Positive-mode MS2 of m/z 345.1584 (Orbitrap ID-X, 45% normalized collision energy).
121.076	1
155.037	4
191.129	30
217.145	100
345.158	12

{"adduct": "[M+H]+", "candidate_formulas": "C17H21ClN6 (-1.4 ppm), C14H24N4O4S (-2.0 ppm), C10H17F5N8 (+4.3 ppm); 31 CHNOPSFCl formulas within 5 ppm", "formula": "C17H21ClN6", "smiles": "Clc1cnccc1N1CCN(c2cc(N3CCCC3)ncn2)CC1", "name": "4-[4-(3-CHLOROPYRIDIN-4-YL)PIPERAZIN-1-YL]-6-(PYRROLIDIN-1-YL)PYRIMIDINE"}
